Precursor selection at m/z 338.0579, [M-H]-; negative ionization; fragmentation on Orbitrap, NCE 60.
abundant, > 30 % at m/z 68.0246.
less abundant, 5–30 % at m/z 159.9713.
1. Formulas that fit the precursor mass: C14H15Cl2N5O (-0.6 ppm), C9H12ClF2N7O3 (-1.9 ppm), C13H19Cl2NO5 (+3.4 ppm), C16H13F3NO2P (+4.6 ppm), C10H15F2N5O2S2 (+4.9 ppm); 53 CHNOPSFCl formulas within 5 ppm
2. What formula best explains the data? C14H15Cl2N5O
3. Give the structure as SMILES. O=C(CN1CCC(n2ccnn2)C1)Nc1ccc(Cl)cc1Cl
